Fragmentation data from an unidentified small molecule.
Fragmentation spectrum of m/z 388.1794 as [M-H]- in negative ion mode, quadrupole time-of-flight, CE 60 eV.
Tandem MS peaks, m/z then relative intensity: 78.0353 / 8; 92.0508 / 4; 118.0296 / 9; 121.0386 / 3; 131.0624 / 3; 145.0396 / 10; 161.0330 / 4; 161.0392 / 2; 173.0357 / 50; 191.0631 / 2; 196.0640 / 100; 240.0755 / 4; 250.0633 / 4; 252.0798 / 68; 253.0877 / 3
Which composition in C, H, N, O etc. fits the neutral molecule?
C22H23N5O2
Molecular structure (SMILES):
Cc1n[nH]c(C)c1C1CCCN1C(=O)c1cccc(NC(=O)c2cccnc2)c1
